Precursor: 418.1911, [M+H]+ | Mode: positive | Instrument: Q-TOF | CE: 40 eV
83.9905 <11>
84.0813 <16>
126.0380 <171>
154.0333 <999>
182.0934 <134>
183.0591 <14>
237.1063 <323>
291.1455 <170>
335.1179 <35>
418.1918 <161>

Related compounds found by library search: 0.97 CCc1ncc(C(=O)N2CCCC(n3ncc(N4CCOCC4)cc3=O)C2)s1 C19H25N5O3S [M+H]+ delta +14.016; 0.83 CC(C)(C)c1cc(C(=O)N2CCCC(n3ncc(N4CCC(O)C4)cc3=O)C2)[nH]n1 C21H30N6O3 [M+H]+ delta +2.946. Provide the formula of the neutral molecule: C20H27N5O3S. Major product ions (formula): 291.1455 C14H19N4O3+; 237.1063 C12H17N2OS+; 182.0934 C8H12N3O2+; 154.0333 C7H8NOS+; 126.0380 C6H8NS+. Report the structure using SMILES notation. CC(C)c1ncc(C(=O)N2CCCC(n3ncc(N4CCOCC4)cc3=O)C2)s1.
